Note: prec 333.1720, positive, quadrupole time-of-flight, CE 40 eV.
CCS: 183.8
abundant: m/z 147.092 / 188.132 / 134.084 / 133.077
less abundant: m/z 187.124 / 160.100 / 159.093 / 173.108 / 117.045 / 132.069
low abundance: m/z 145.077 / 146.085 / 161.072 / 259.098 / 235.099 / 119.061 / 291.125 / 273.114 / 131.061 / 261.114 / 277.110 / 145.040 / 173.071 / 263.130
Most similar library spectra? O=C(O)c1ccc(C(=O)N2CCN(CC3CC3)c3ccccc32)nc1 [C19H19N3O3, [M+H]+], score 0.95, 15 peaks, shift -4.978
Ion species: [M+H]+
Formulas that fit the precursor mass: C14H25ClF4N2 (+1.5 ppm), C18H25N2O2P (-1.9 ppm), C20H20N4O (+3.0 ppm), C16H28O5S (-3.1 ppm), C12H24F4N4S (-3.2 ppm); 40 CHNOPSFCl formulas within 10 ppm
Neutral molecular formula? C20H20N4O
Proposed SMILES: Cc1nc(C(=O)N2CCN(CC3CC3)c3ccccc32)ccc1C#N
Molecule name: 6-[4-(cyclopropylmethyl)-1,2,3,4-tetrahydroquinoxaline-1-carbonyl]-2-methylpyridine-3-carbonitrile
